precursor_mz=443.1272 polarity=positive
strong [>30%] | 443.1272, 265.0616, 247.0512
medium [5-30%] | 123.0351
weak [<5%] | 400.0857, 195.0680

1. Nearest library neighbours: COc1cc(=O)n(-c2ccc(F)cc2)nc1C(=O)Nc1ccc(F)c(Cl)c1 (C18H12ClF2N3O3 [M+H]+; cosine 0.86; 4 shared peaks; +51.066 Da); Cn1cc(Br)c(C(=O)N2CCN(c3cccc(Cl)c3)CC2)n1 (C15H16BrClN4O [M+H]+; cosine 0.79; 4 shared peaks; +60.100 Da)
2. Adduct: [M+H]+
3. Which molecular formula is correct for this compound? C22H20ClFN4O3
4. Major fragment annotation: 265.0616 C15H9N2O3+; 247.0512 C12H8FN2O3+
5. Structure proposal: COc1cc(=O)n(-c2ccc(F)cc2)nc1C(=O)N1CCN(c2cccc(Cl)c2)CC1
6. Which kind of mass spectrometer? Orbitrap ID-X
7. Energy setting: 20% (normalized)
